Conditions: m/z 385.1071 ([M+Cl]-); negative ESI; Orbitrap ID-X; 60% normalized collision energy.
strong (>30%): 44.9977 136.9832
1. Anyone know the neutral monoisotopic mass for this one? 350.1379
2. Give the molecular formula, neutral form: C19H18N4O3
